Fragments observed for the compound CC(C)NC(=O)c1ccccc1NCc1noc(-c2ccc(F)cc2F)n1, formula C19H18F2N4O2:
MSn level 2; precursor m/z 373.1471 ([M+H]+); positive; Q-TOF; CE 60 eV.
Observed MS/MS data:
	pic 77.0391 / 51
	pic 92.0500 / 2
	pic 104.0499 / 18
	pic 105.0339 / 31
	pic 113.0201 / 37
	pic 119.0607 / 4
	pic 120.0448 / 3
	pic 131.0606 / 3
	pic 132.0447 / 82
	pic 141.0149 / 100
Collision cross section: 188.8
